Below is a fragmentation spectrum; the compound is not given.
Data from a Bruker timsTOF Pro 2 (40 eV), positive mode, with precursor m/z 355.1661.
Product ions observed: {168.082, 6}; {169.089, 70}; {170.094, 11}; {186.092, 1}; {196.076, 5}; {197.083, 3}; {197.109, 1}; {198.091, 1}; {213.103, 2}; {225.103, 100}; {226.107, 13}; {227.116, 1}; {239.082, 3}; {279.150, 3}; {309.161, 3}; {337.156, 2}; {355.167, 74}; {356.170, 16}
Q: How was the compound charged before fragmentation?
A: [M+H]+
Q: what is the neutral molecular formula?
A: C20H22N2O4
Q: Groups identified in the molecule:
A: carboxylic acid; amide; benzene ring; pyridine
Q: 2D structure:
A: O=C(NCC1(C(=O)O)CCOCC1)c1cc(C2CC2)nc2ccccc12
Q: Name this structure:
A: 4-{[(2-cyclopropylquinolin-4-yl)formamido]methyl}oxane-4-carboxylic acid
